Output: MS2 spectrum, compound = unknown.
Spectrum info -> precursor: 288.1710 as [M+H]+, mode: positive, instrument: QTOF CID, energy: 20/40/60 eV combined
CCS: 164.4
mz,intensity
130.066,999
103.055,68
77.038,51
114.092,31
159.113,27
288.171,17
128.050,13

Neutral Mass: 287.1634
Precursor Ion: C16H22N3O2+
Fragments: 130.066 C9H8N+, 114.092 C6H12NO+, 77.038 C6H5+
Diagnostic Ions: 77.038 = phenyl
Formula: C16H21N3O2
Rdbe: 8
Groups: amide, methoxy, tertiary amine, benzene ring, indole, pyrrolidine
Smiles: N1(Cc2cccc3[nH]ccc23)CCCC1(COC)C(N)=O
